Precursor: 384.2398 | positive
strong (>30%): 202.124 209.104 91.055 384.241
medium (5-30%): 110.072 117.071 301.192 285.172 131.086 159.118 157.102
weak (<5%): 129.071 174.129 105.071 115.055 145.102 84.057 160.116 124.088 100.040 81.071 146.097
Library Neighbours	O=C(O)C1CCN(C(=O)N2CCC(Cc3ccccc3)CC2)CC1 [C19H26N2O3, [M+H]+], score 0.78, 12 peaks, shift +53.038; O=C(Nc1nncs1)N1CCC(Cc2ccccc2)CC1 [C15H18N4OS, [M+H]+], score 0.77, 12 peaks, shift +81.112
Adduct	[M+H]+
Formula	C21H29N5O2
Precursor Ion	C21H30N5O2+
Smiles	N1(C(=O)N2CC(OC)CC2c2nncn2C)CCC(Cc2ccccc2)CC1
Instrument	Bruker timsTOF Pro 2
Collision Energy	20/40/60 eV combined
Ccs	198.4
